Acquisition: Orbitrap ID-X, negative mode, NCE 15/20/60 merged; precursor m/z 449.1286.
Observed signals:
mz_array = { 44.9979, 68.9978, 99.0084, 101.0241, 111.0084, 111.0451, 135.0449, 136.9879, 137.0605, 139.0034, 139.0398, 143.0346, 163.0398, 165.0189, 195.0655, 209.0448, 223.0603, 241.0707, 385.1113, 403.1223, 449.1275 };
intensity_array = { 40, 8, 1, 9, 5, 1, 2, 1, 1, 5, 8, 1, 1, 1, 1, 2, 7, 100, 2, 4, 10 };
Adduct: [M+HCOO]-
Formula: C17H24O11
Groups: ester; ketone; alcohol; methoxy; glycoside
Smiles: COC(=O)C1=COC(OC2OC(CO)C(O)C(O)C2O)C2C(C)CC(=O)C12O
Name: Hastatoside
